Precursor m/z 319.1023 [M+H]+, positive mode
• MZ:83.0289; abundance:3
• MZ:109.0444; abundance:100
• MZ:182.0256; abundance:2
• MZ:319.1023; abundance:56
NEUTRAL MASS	318.0951
FORMULA	C15H15FN4OS
SMILES	CCCc1cc(=O)nc2[nH]nc(SCc3ccccc3F)n12
INSTRUMENT	Orbitrap ID-X
COLLISION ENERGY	NCE 20/30/60 merged
